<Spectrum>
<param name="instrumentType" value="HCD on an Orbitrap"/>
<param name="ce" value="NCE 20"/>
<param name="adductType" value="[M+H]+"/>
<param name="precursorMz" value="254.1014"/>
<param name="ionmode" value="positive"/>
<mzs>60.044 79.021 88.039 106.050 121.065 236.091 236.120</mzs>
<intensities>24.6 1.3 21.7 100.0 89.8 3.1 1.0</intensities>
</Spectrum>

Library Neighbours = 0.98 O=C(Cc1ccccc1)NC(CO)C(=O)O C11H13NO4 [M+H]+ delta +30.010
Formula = C12H15NO5
Diagnostic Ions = 121.065 = methoxybenzyl
Groups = carboxylic acid; amide; alcohol; methoxy; benzene ring
Smiles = COc1ccc(CC(=O)NC(CO)C(=O)O)cc1
